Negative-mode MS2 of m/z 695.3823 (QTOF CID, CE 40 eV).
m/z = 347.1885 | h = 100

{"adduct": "[2M-H]-", "neutral_mass": "348.1950", "formula": "C21H24N4O"}
